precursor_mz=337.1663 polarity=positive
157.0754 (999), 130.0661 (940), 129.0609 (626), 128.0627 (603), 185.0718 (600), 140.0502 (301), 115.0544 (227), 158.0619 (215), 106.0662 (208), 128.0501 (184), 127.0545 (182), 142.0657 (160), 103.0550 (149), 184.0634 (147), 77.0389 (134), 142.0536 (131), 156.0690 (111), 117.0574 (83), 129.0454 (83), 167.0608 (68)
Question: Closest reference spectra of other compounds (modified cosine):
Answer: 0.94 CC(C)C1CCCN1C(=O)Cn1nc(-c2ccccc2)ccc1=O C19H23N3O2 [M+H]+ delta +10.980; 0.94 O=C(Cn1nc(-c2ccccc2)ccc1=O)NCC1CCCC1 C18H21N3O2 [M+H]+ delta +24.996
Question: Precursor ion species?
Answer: [M+H]+
Question: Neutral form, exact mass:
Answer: 336.1586
Question: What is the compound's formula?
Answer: C19H20N4O2
Question: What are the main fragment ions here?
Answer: 185.0718 C11H9N2O+; 184.0634 C11H8N2O+; 157.0754 C10H9N2+; 106.0662 C7H8N+; 77.0389 C6H5+
Question: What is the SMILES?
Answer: N#CC1(CNC(=O)Cn2nc(-c3ccccc3)ccc2=O)CCCC1
Question: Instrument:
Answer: Bruker timsTOF Pro 2
Question: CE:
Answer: 60 eV
Question: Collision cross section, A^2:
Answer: 179.3
